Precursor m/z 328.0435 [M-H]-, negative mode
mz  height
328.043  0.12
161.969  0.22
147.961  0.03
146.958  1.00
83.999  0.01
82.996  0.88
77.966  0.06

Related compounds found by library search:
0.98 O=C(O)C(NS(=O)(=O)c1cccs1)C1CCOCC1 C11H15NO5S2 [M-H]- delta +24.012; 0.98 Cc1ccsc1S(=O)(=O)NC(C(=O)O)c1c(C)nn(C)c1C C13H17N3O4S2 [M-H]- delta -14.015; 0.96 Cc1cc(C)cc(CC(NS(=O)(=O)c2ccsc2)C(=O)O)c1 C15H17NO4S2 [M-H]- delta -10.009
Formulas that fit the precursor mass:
C11H15Cl2F2N3O2 (-0.5 ppm), C12H15N3O4S2 (+1.2 ppm), C10H16ClNO9 (-1.8 ppm), C17H12FNO3S (-4.3 ppm), C7H15F4N3O3S2 (+5.1 ppm); 86 CHNOPSFCl formulas within 10 ppm
Formula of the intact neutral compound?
C12H15N3O4S2
Parent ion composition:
C12H14N3O4S2-
Which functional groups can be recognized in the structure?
carboxylic acid; sulfonamide; thiophene; pyrazole
Any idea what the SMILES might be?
Cc1nn(C)c(C)c1C(NS(=O)(=O)c1cccs1)C(=O)O
Which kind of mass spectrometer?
Bruker timsTOF Pro 2
Collision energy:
20/40/60 eV combined
Collision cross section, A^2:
168.3
